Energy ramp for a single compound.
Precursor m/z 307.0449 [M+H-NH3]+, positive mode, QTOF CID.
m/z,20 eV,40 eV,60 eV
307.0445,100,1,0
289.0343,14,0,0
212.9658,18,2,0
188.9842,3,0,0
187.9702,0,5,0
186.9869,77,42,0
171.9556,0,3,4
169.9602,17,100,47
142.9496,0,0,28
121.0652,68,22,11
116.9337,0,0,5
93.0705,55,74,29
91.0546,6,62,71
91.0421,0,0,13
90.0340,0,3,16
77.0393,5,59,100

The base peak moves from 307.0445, C14H16BrN2O+, at the lowest energy to 77.0393, C6H5+, at the highest.
FRAGMENTS: 289.0343 C14H14BrN2+, 212.9658 C7H6BrN2O+, 186.9869 C6H8BrN2+, 169.9602 C6H5BrN+, 121.0652 C8H9O+, 93.0705 C7H9+, 91.0546 C7H7+, 91.0421 C6H5N+
FORMULA: C14H18BrN3O
SMILES: NC1CC2CC(C(=O)NCc3ccc(Br)cn3)CC12
